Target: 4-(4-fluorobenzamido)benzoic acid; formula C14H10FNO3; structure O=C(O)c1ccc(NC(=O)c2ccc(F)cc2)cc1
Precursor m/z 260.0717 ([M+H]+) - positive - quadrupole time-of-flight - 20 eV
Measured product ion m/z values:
ion at 95.029, 2 C6H4F+ / ion at 120.045, 7 C7H6NO+ / ion at 123.024, 100 C7H4FO+ / ion at 164.035, 6 C8H6NO3+ / ion at 216.082, 13 C13H11FNO+
ion at 242.061, 4 C14H9FNO2+ / ion at 260.072, 79 C14H11FNO3+
